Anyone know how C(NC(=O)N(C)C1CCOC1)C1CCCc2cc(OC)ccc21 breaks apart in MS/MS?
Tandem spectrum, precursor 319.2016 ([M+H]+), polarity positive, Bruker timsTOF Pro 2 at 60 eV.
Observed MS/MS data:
Strong	91.055 [C7H7+]; 117.071 [C9H9+]; 121.065 [C8H9O+]; 128.063 [C10H8+]; 131.050 [C9H7O+]; 145.066 [C10H9O+]; 146.073 [C10H10O+]; 147.081 [C10H11O+]; 160.089 [C11H12O+]; 175.113 [C12H15O+]
Medium	129.070 [C10H9+]; 159.081 [C11H11O+]
